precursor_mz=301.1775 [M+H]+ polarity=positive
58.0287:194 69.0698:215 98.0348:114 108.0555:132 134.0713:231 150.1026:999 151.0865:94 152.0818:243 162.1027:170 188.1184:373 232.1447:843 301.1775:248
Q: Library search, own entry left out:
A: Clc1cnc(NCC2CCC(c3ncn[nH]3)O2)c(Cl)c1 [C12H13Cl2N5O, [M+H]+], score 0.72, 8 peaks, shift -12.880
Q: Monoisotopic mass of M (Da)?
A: 300.1699
Q: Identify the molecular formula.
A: C15H20N6O
Q: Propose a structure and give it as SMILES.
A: Cc1cc(NCC2CCC(c3ncn[nH]3)O2)nc(C2CC2)n1
Q: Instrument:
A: Orbitrap ID-X
Q: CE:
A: NCE 45%
